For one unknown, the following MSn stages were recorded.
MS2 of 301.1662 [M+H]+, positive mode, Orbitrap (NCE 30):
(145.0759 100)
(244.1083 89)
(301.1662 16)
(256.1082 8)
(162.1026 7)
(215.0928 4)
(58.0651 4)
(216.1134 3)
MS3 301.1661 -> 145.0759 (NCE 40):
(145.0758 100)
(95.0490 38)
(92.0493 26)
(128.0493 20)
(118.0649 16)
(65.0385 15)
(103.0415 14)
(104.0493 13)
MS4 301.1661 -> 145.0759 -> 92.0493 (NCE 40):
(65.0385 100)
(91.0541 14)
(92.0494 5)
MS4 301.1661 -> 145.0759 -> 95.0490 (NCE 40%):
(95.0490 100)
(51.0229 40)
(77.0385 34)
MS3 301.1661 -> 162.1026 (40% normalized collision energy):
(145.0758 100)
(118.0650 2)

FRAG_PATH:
C16H21N4O2+ -(C7H12N2O2)-> C9H9N2+ -(C3H3N)-> C6H6N+
C16H21N4O2+ -(C7H9NO2)-> C9H12N3+
FORMULA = C16H20N4O2
SMILES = CCN1CC(C(=O)NCc2nc3ccccc3n2C)CC1=O
